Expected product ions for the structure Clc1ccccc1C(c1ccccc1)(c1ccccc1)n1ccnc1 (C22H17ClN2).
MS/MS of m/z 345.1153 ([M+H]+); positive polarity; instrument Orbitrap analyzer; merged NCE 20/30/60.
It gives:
- S (>30%): 277.0776; 165.0697
- M (5-30%): 241.1009; 199.0307; 242.1086
- W (<5%): 239.0853; 240.0930; 125.0151; 226.0777
